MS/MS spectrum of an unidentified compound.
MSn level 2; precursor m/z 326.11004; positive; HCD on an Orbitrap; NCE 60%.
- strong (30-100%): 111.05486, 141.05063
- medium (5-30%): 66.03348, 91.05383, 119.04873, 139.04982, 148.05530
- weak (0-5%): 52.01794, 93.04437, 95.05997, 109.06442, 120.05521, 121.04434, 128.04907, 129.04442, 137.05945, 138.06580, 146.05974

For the [M+H]+ case the neutral comes to 326.11004 - 1.0073 = 325.1028 Da.
30 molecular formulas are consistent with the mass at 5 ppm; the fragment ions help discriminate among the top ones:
C18H13F2N3O +0.3 ppm, 94%
C8H11F4N9O +1.5 ppm, 94%
C15H14F3N3O2 -3.2 ppm, 100%
Fragment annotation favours C15H14F3N3O2, with a -3.2 ppm error and RDBE of 9.
Fragment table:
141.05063 C8H7F2+, loss of C7H8FN3O2
120.05521 C6H6N3+, loss of C9H9F3O2
119.04873 C8H7O+, loss of C7H8F3N3O
91.05383 C7H7+, loss of C8H8F3N3O2; benzyl/tropylium
Q: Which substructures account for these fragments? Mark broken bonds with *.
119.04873 *c1ccccc1C(*)CO
These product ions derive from C(CO)(NC(=O)c1cnc(C)cn1)c1ccccc1C(F)(F)F, molecular formula C15H14F3N3O2.
